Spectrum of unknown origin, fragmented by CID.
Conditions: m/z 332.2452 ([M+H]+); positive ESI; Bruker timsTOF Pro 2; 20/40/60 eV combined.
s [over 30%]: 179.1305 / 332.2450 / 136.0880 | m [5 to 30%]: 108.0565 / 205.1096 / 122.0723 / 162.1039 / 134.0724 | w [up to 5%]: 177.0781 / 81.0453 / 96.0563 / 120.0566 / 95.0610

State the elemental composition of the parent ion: C18H30N5O+
Formula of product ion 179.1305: C9H15N4+
m/z 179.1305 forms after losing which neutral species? C9H15NO
Elemental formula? C18H29N5O
Count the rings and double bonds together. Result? 7
Give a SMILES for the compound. CCC1CCC(NC(=O)N2CCCN(c3cccnn3)CC2)CC1
